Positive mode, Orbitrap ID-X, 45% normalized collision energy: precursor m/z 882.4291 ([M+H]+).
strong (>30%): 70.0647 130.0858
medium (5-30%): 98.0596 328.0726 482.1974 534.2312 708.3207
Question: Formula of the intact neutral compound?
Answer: C49H55N9O7
Question: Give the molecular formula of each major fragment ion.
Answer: 130.0858 C6H12NO2+, 70.0647 C4H8N+
Question: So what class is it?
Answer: Carboxylic acids and derivatives / Amino acids, peptides, and analogues
Question: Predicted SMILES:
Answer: COC(=O)NC(C(=O)N1CCCC1c1ncc(-c2ccc3c(c2)OC(c2ccccc2)n2c-3cc3cc(-c4cnc(C5CCCN5C(=O)C(NC(=O)OC)C(C)C)[nH]4)ccc32)[nH]1)C(C)C
Question: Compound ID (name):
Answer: Elbasvir
